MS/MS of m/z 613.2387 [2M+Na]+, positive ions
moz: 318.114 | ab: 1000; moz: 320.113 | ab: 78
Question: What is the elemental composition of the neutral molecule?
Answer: C15H21NO3S
Question: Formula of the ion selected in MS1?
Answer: C30H42N2NaO6S2+
Question: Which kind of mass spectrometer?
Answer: Bruker timsTOF Pro 2
Question: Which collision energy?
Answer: 20 eV
Question: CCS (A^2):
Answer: 242.5
